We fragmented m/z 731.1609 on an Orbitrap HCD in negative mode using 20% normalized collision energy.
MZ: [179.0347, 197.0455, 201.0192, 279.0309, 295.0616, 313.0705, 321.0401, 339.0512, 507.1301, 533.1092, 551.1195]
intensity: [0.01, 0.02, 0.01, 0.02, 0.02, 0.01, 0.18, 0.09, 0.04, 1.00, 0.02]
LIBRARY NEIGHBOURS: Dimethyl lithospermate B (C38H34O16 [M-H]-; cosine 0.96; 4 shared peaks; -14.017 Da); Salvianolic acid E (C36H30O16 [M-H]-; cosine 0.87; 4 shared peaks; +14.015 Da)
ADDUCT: [M-H]-
FORMULA: C37H32O16
RDBE: 22
SMILES: COC(=O)C(Cc1ccc(O)c(O)c1)OC(=O)C1c2c(C=CC(=O)OC(Cc3ccc(O)c(O)c3)C(=O)O)ccc(O)c2OC1c1ccc(O)c(O)c1
NAME: 9''-Methyl salvianolate B
